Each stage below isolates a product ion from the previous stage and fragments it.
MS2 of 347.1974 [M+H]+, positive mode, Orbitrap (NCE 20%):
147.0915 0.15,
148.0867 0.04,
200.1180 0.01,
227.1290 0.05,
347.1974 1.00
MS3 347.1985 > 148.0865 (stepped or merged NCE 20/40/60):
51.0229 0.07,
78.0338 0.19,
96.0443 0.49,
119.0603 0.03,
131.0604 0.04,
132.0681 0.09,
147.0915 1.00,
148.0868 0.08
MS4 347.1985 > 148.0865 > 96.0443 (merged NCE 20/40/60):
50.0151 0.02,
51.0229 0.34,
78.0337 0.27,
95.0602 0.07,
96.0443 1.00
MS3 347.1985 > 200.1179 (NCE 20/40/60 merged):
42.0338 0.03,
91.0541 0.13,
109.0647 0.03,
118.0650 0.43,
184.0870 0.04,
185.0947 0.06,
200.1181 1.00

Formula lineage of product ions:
C20H23N6+ -(C12H13N3)-> C8H10N3+
Q: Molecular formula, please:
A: C20H22N6
Q: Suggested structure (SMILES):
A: Cc1cccc(-c2nnc(C)c(N3CCN(c4ccccn4)CC3)n2)c1
Q: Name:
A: 6-METHYL-3-(3-METHYLPHENYL)-5-[4-(PYRIDIN-2-YL)PIPERAZIN-1-YL]-1,2,4-TRIAZINE
